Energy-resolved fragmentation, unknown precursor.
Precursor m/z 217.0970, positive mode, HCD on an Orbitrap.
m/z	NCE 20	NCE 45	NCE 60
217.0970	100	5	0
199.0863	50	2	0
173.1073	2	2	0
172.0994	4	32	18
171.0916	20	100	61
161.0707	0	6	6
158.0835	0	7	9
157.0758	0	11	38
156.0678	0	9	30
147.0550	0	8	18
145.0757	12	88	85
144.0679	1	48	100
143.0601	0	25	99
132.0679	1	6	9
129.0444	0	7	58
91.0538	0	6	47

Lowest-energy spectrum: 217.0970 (C12H13N2O2+) on top. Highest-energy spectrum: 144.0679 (C9H8N2+) on top.
ADDUCT: [M+H]+
FRAGMENTS: 199.0863 C12H11N2O+; 172.0994 C11H12N2+; 171.0916 C11H11N2+; 157.0758 C10H9N2+; 156.0678 C10H8N2+; 145.0757 C9H9N2+; 144.0679 C9H8N2+; 143.0601 C9H7N2+
FORMULA: C12H12N2O2
SMILES: CC(Cc1cnc2ccccc2n1)C(=O)O
